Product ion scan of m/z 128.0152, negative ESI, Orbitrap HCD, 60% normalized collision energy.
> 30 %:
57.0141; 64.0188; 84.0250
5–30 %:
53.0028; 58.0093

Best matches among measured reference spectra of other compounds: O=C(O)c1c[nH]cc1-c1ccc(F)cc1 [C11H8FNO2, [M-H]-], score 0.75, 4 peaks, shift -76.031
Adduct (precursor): [M-H]-
Deduce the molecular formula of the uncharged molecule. C5H4FNO2
What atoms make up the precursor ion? C5H3FNO2-
Which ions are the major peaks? 84.0250 C4H3FN-, 64.0188 C4H2N-
Precursor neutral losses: CO2 (carbon dioxide) to 84.0250
Which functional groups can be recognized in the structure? carboxylic acid; aryl fluoride
Any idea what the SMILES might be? O=C(O)c1cc(F)c[nH]1
Library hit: 4-fluoro-1H-pyrrole-2-carboxylic acid
